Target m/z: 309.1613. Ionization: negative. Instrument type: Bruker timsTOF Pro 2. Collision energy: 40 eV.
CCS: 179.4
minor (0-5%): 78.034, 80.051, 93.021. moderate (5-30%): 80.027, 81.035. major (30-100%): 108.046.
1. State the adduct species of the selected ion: [M-H]-
2. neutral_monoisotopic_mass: 310.1681
3. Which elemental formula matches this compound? C19H22N2O2
4. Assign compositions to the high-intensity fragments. 108.046 C6H6NO-; 80.051 C5H6N-
5. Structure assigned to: N-[cyclopentyl(phenyl)methyl]-1-methyl-6-oxo-1,6-dihydropyridine-2-carboxamide
6. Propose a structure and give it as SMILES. Cn1c(C(=O)NC(c2ccccc2)C2CCCC2)cccc1=O
